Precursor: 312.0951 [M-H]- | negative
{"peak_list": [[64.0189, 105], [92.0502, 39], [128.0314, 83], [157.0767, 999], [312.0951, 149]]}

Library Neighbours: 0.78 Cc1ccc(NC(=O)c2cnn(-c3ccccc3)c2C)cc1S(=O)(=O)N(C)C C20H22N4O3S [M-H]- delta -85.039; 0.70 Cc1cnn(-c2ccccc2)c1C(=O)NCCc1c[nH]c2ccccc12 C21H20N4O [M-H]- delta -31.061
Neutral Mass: 313.1027
Candidate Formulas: C11H15N5O6 (+0.5 ppm), C17H13F2N3O (-0.9 ppm), C11H21ClFN3O2S (-1.0 ppm), C11H18ClF6N (-2.6 ppm), C13H22Cl2FNO2 (+3.9 ppm); 25 CHNOPSFCl formulas within 5 ppm
Formula: C17H13F2N3O
Fragments: 157.0767 C10H9N2-; 128.0314 C6H4F2N-; 92.0502 C6H6N-; 64.0189 C4H2N-
Smiles: Cc1c(C(=O)Nc2cc(F)cc(F)c2)cnn1-c1ccccc1
Instrument: Orbitrap ID-X
Collision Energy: NCE 30%
